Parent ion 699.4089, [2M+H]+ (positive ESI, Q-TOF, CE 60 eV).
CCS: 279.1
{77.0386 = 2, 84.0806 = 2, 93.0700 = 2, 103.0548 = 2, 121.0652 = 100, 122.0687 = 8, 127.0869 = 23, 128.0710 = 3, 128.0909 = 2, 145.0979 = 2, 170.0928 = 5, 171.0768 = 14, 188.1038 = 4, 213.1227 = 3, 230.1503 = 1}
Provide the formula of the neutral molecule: C18H27N3O4
For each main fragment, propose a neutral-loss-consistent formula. 213.1227 C10H17N2O3+, 188.1038 C7H14N3O3+, 171.0768 C7H11N2O3+, 170.0928 C7H12N3O2+, 128.0710 C6H10NO2+, 127.0869 C6H11N2O+, 121.0652 C8H9O+
Which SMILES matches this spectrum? CC(C)OC(=O)N1CCC(NC(=O)NC2CCCc3occc32)CC1
